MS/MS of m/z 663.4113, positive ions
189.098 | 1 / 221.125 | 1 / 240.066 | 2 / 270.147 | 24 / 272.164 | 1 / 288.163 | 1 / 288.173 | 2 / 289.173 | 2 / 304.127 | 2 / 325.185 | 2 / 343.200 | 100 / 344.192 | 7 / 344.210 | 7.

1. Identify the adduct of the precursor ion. [2M+Na]+
2. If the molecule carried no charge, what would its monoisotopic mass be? 320.2100
3. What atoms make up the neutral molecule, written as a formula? C18H28N2O3
4. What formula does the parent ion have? C36H56N4NaO6+
5. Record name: 2-{1-[2-(2,5-dimethylphenoxy)ethyl]-3-hydroxypiperidin-3-yl}-N-methylacetamide
6. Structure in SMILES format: CNC(=O)CC1(O)CCCN(CCOc2cc(C)ccc2C)C1
7. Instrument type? Bruker timsTOF Pro 2
8. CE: 60 eV
9. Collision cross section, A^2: 247.5
